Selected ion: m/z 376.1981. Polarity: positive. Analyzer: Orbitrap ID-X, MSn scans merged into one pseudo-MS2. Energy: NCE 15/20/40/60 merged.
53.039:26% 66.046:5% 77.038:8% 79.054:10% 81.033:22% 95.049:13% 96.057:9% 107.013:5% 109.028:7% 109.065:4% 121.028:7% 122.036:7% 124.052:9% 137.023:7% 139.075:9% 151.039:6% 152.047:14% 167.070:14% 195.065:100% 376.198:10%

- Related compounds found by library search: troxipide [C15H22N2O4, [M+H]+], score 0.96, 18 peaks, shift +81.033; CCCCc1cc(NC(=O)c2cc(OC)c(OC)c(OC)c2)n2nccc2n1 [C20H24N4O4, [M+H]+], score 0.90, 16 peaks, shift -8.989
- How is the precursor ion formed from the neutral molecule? [M+H]+
- Best-fit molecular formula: C18H25N5O4
- Which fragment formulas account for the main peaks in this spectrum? 195.065 C10H11O4+; 152.047 C8H8O3+; 53.039 C4H5+
- Structure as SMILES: COc1cc(C(=O)NCc2nnnn2C2CCCCC2)cc(OC)c1OC
